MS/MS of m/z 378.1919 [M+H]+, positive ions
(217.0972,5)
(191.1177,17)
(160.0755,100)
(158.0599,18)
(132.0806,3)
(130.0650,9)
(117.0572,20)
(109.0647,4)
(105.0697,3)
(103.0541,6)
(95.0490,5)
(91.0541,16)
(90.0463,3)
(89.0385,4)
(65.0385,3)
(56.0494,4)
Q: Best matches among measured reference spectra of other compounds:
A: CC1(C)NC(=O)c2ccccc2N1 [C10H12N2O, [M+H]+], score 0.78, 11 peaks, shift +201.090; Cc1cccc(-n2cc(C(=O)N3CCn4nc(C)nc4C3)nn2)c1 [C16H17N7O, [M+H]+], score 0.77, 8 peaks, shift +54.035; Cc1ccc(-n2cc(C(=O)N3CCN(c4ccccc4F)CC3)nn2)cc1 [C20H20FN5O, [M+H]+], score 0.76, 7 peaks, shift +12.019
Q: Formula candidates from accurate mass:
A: C21H23N5O2 (-1.5 ppm), C16H31F4NS2 (+3.2 ppm), C18H32FNO2S2 (-3.3 ppm); 31 CHNOPSFCl formulas within 5 ppm
Q: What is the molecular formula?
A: C21H23N5O2
Q: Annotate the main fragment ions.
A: 217.0972 C12H13N2O2+; 191.1177 C11H15N2O+; 160.0755 C10H10NO+; 158.0599 C10H8NO+; 130.0650 C9H8N+; 117.0572 C8H7N+; 103.0541 C8H7+; 91.0541 C7H7+
Q: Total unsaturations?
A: 13
Q: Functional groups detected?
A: amide; methoxy; aniline nitrogen; benzene ring; piperazine
Q: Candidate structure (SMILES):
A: N1(C(=O)c2cn(-c3ccc(C)cc3)nn2)CCN(c2cccc(OC)c2)CC1
Q: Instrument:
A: Orbitrap ID-X, MSn scans merged into one pseudo-MS2
Q: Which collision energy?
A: merged NCE 20/30/40/60
